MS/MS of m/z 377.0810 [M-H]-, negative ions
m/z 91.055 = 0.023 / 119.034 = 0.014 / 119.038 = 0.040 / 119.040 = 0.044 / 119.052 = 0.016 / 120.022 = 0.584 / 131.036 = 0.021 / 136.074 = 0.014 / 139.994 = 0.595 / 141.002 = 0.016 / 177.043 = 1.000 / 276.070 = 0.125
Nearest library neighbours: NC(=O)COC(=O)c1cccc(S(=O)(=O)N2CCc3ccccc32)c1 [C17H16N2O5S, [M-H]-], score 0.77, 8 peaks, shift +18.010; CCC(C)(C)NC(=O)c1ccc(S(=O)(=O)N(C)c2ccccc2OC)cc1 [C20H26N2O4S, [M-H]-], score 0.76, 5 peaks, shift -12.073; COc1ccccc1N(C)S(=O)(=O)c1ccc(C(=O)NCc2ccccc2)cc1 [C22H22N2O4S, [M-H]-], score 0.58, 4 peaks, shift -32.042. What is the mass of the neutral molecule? 378.0886. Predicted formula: C17H18N2O6S. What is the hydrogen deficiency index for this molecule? 10. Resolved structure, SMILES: COc1ccccc1N(C)S(=O)(=O)c1ccc(C(=O)OCC(N)=O)cc1. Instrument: Bruker timsTOF Pro 2. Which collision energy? 40 eV. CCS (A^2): 183.8.
